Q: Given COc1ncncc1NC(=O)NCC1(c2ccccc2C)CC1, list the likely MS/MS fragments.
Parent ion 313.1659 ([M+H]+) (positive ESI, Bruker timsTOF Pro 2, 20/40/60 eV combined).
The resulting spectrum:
313.167, Intensität 100 C17H21N4O2+;
152.046, Intensität 77 C6H6N3O2+;
126.067, Intensität 54 C5H8N3O+;
111.019, Intensität 15;
145.102, Intensität 12 C11H13+;
117.070, Intensität 9 C9H9+;
99.056, Intensität 5;
162.128, Intensität 4 C11H16N+;
115.055, Intensität 3 C9H7+;
98.072, Intensität 3 C4H8N3+;
91.055, Intensität 2 C7H7+
Ion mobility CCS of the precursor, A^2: 175.0
